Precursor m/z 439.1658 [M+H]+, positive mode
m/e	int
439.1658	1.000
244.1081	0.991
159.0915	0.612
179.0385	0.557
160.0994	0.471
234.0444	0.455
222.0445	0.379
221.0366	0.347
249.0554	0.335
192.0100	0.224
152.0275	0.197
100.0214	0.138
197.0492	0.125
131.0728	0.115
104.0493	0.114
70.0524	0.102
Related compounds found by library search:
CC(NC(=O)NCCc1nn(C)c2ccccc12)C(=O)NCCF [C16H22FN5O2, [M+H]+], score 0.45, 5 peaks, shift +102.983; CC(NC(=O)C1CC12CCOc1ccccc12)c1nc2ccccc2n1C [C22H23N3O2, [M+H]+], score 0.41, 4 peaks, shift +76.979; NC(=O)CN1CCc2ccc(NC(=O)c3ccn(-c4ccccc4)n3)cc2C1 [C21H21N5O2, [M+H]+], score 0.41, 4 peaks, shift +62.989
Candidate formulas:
C20H22N8O2S (-0.3 ppm), C19H32ClFN2O2S2 (+1.7 ppm), C17H29ClFN4O4P (-3.1 ppm); 116 CHNOPSFCl formulas within 5 ppm
Q: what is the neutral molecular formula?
C20H22N8O2S
Annotate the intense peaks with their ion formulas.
234.0444 C9H8N5OS+; 160.0994 C10H12N2+; 159.0915 C10H11N2+
Structure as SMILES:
CN(C)c1nc2ncn3c(=O)n(CC(=O)N4CCN(c5ccccc5)CC4)nc3c2s1
Which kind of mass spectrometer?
Orbitrap ID-X, MSn scans merged into one pseudo-MS2
Collision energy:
merged NCE 20/30/40/60
